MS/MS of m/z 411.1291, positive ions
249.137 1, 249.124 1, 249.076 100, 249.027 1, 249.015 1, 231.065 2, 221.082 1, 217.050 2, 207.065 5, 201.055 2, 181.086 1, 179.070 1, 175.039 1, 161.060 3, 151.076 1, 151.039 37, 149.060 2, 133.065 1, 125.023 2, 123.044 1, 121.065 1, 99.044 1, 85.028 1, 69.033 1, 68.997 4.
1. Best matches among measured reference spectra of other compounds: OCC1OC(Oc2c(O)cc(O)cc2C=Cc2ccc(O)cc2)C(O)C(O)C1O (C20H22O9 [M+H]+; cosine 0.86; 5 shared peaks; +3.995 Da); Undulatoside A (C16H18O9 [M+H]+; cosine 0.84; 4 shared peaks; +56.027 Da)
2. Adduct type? [M+H]+
3. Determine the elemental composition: C19H22O10
4. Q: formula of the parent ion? C19H23O10+
5. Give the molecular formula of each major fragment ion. 249.076 C13H13O5+, 207.065 C11H11O4+, 151.039 C8H7O3+
6. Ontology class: Organic oxygen compounds > Organooxygen compounds > Carbohydrates and carbohydrate conjugates
7. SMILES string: c1(OC)cc(-c2c(C)cc(O)cc2OC2OC(CO)C(O)C(O)C2O)oc(=O)c1
8. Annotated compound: Aloenin
9. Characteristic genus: Aloe
10. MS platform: Orbitrap ID-X
11. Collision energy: NCE 20/30/60 merged
